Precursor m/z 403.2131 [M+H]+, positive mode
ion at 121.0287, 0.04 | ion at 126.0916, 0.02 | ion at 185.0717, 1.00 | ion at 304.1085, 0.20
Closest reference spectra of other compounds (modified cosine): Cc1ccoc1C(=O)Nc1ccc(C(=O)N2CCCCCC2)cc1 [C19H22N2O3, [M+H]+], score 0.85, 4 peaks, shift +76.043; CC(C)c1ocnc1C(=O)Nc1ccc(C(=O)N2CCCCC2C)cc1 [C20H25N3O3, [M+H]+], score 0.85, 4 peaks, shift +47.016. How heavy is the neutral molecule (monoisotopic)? 402.2056. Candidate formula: C24H26N4O2. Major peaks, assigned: 304.1085 C18H14N3O2+; 185.0717 C11H9N2O+. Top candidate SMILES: c1cc(C(=O)N2CCC(C)CC2)ccc1NC(=O)c1ccc(-n2ccc(C)n2)cc1. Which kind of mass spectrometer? Bruker timsTOF Pro 2. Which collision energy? 40 eV. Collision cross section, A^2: 196.5.
